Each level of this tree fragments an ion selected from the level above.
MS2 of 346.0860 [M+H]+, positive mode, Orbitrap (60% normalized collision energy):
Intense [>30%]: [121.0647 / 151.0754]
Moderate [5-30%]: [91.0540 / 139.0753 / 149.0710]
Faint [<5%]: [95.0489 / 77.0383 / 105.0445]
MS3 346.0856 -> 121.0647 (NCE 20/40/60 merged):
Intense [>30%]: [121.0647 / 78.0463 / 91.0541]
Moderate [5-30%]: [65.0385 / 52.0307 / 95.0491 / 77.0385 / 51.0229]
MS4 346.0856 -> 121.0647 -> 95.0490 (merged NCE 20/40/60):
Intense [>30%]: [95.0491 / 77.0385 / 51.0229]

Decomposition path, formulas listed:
C16H16N3O4S+ -(C8H7N3O3S)-> C8H9O+ -(C2H2)-> C6H7O+
{"formula": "C16H15N3O4S", "smiles": "c1cc(OC)cc(OC)c1CNc1ncnc2c(C(=O)O)csc12"}
